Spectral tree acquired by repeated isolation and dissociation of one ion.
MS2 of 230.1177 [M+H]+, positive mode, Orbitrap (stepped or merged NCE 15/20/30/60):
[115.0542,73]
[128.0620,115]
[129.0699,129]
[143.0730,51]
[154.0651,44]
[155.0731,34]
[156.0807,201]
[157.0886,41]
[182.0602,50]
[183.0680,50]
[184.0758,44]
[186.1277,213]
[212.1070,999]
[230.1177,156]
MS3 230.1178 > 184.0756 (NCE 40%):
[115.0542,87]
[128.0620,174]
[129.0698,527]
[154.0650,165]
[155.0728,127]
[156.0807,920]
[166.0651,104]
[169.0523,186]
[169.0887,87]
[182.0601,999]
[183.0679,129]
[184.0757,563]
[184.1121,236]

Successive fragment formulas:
C14H16NO2+ -(C2H6O)-> C12H10NO+
Which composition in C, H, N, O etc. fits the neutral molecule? C14H15NO2
So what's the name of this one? 1-Ethyl-2-methyl-4-phenyl-1H-pyrrole-3-carboxylic acid
Give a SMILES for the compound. CCn1cc(-c2ccccc2)c(C(=O)O)c1C
